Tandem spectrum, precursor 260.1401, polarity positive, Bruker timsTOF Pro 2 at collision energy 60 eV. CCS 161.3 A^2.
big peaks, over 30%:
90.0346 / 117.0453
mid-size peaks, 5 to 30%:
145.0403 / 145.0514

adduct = [M+H]+
formula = C14H17N3O2
name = 3-ethyl-1-(1H-indazole-5-carbonyl)pyrrolidin-3-ol
smiles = CCC1(O)CCN(C(=O)c2ccc3[nH]ncc3c2)C1
